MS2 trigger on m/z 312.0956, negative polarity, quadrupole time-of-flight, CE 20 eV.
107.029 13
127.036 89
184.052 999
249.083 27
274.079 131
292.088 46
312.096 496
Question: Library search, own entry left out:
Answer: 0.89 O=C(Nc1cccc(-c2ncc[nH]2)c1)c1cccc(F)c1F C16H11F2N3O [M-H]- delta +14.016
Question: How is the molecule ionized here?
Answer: [M-H]-
Question: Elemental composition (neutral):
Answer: C17H13F2N3O
Question: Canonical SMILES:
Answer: Cc1cc(F)c(C(=O)Nc2ccccc2-c2ncc[nH]2)cc1F
